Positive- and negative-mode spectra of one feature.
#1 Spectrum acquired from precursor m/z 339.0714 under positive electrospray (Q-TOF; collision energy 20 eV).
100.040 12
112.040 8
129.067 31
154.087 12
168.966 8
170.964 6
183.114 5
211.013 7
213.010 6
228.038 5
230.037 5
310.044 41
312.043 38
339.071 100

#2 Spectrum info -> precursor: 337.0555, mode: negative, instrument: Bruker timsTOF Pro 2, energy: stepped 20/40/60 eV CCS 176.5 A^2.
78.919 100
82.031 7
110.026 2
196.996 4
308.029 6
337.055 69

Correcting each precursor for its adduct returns 338.0641 from 339.0714 as [M+H]+; 338.0628 from 337.0555 as [M-H]-.
Which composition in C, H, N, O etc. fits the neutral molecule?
C15H19BrN2O2
Write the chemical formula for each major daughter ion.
from the [M-H]- precursor, 308.029 C14H15BrNO2-, 196.996 C9H10Br-, 82.031 C4H4NO-, 78.919 Br-
Report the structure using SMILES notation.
CC(C)(CNC(=O)C1CNC(=O)C1)c1cccc(Br)c1
